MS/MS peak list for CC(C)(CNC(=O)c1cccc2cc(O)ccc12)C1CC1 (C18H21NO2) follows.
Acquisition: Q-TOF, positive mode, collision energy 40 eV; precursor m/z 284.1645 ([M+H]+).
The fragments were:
143.050	100	C10H7O+
171.045	82	C11H7O2+
115.055	13	C9H7+
145.066	11	C10H9O+
127.055	7	C10H7+
117.071	4	C9H9+
161.061	3
